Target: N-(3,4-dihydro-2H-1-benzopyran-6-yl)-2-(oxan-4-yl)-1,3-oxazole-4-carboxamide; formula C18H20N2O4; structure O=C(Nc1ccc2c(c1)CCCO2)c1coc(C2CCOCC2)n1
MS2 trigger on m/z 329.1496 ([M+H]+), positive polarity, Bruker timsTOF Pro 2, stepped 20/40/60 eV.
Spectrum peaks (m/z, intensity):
<mzs>77.0392 94.0655 96.0812 106.0657 122.0604 124.0761 134.0606 149.0837 150.0553 152.0709 162.0554 172.0762 180.0660 217.0976 311.1395 329.1502</mzs>
<intensities>3.6 8.6 3.7 5.4 6.2 4.5 4.2 6.1 9.5 8.1 3.6 8.1 35.6 5.3 21.8 100.0</intensities>
<label>"C6H5+" "C6H8N+" "C6H10N+" "C7H8N+" "C7H8NO+" "C7H10NO+" "C8H8NO+" "C9H11NO+" "C8H8NO2+" "C8H10NO2+" "C9H8NO2+" "" "C9H10NO3+" "C12H13N2O2+" "C18H19N2O3+" "C18H21N2O4+"</label>
